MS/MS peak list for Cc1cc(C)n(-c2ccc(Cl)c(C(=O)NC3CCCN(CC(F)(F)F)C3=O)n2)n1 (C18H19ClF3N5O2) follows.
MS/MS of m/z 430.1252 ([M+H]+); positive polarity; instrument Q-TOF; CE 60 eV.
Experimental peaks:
ms2 = [(110.0216, 10), (112.0373, 4), (152.0686, 29), (156.0561, 2), (170.0718, 13), (171.0796, 100), (206.0484, 6), (233.0595, 2)]
